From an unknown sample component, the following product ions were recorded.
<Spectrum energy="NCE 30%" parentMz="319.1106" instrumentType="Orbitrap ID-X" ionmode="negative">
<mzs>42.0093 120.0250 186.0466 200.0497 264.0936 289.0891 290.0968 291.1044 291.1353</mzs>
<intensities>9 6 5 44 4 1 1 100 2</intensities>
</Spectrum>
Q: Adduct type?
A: [M-H]-
Q: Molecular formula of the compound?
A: C17H13FN6
Q: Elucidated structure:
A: c1(F)ccc(-c2[nH]ncc2-c2nnnn2-c2ccc(C)cc2)cc1
